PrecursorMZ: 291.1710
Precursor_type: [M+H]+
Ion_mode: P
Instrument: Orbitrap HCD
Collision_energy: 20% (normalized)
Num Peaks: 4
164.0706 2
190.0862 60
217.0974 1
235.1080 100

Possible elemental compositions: C9H22N8OS (0.0 ppm), C13H23FN2O4 (-1.6 ppm), C16H22N2O3 (+2.3 ppm), C14H24F2N2S (+3.1 ppm); 6 CHNOPSFCl formulas within 5 ppm. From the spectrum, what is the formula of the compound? C16H22N2O3. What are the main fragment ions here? 235.1080 C12H15N2O3+; 190.0862 C11H12NO2+. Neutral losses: C4H8 (butene) to 235.1080. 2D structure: CC(C)(C)OC(=O)CN1C(=O)C(N)CCc2ccccc21.
